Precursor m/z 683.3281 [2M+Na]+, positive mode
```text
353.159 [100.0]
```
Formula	C17H22N4O3
Instrument	Bruker timsTOF Pro 2
Collision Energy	40 eV
Ccs	257.2
